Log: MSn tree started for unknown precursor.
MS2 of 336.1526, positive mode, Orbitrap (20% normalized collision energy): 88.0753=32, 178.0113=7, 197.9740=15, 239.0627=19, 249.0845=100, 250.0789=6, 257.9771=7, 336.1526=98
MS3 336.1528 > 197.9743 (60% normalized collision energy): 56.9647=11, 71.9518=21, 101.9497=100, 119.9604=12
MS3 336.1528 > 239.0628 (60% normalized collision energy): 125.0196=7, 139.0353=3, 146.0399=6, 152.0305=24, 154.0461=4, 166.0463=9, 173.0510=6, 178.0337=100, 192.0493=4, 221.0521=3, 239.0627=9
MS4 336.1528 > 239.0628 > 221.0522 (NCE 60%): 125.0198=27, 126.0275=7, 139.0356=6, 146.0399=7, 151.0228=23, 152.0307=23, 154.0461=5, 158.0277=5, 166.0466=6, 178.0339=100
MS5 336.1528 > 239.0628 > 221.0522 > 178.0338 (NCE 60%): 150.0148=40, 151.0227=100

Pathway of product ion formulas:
C14H21F3N3O3+ -(C3H12FNO)-> C11H9F2N2O2+ -(H2O)-> C11H7F2N2O+ -(C2H3O)-> C9H4F2N2+
- Anyone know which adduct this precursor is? [M+H]+
- Assigned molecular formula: C14H20F3N3O3
- What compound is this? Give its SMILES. Cc1noc(C(F)(F)F)c1C(=O)NCC(C)(C)N1CCOCC1
